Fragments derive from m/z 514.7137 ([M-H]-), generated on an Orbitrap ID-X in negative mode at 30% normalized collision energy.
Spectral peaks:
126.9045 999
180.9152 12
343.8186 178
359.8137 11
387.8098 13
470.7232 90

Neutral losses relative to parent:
CO2 (carbon dioxide) to 470.7232
What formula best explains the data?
C7H3I3O3
Molecular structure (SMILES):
O=C(O)c1c(I)cc(I)c(O)c1I
Which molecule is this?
3-Hydroxy-2,4,6-triiodobenzoic acid
